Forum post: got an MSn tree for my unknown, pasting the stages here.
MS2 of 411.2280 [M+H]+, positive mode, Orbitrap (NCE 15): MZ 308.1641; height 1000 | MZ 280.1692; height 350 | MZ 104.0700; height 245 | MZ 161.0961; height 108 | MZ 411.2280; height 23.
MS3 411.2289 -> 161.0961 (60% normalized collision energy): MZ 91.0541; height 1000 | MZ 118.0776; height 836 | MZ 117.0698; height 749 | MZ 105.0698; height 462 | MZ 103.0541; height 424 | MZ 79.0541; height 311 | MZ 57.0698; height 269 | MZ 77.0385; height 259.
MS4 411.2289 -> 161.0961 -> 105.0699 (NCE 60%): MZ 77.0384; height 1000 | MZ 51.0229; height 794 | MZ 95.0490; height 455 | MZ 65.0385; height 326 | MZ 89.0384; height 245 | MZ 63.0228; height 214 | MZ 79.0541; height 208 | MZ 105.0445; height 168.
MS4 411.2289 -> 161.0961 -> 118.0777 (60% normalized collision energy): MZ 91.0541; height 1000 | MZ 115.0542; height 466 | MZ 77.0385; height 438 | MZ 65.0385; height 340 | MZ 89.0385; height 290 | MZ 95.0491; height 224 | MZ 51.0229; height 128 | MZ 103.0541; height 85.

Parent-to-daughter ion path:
C24H31N2O4+ -(C13H18N2O3)-> C11H13O+ -(C3H4O)-> C8H9+
C24H31N2O4+ -(C13H18N2O3)-> C11H13O+ -(C2H3O)-> C9H10+
- what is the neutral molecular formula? C24H30N2O4
- Can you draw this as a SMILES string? COC(=O)CCNC(=O)C(Cc1ccccc1)NC(=O)c1ccc(C(C)(C)C)cc1
